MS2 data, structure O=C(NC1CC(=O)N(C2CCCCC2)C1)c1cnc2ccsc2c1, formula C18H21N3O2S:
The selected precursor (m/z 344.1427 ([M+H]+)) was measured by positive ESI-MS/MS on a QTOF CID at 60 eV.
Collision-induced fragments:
83.086;6.6 C6H11+
84.045;100.0 C4H6NO+
90.035;2.5 C6H4N+
134.006;76.9 C7H4NS+
136.022;31.9 C7H6NS+
148.023;4.3
152.017;7.8
161.018;4.0 C8H5N2S+
162.002;48.8 C8H4NOS+
166.124;3.7 C10H16NO+
179.028;39.9 C8H7N2OS+
191.029;3.2 C9H7N2OS+
CCS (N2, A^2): 190.6
